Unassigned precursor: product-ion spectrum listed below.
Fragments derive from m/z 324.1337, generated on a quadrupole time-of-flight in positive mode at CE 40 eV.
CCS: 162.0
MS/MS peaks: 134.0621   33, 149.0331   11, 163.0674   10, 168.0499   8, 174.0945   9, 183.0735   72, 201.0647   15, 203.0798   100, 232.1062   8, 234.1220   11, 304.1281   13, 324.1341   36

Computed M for [M+H]+: 324.1337 - 1.0073 = 323.1264
Of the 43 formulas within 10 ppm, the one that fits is C13H17F4N3O2 (+2.3 ppm, RDBE 5).
So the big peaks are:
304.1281 C13H17F3N3O2+, loss of hydrogen fluoride (FH)
174.0945 C8H13FNO2+, loss of C5H5F3N2
168.0499 C8H6F2N2+, loss of C5H12F2NO2
134.0621 C5H9FNO2+, loss of C8H9F3N2
Answer: C13H17F4N3O2, CN(CC1CCc2nc(C(F)(F)F)cn2C1)C(=O)OCCF
